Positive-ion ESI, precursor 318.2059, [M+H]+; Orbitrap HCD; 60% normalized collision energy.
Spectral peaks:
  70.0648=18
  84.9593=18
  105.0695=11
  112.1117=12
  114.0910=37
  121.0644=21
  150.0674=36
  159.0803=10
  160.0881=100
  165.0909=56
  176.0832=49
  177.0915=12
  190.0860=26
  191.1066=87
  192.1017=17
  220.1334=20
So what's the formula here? C19H27NO3. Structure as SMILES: CCCCC1CN2CCc3cc(OC)c(OC)cc3C2CC1=O.
